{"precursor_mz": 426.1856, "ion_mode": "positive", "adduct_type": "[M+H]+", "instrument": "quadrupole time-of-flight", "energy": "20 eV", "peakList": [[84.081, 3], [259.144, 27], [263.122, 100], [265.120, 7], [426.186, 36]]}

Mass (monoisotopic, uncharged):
425.1773
Candidate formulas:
C23H27N3O3S (+2.4 ppm), C16H27F3N5O3P (-4.8 ppm), C20H29Cl2N5O (+8.0 ppm); 136 CHNOPSFCl formulas within 10 ppm
Candidate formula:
C23H27N3O3S
Assign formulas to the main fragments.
263.122 C14H19N2OS+, 259.144 C15H19N2O2+
What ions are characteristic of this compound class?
84.081 = tetrahydropyridinium (piperidine type)
Substructures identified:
amide; tertiary amine; thioether; benzene ring; piperidine
Structure, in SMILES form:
c1(NC(=O)C2CCCCN2CC(=O)Nc2cccc(SC)c2)ccc2c(c1)CCO2
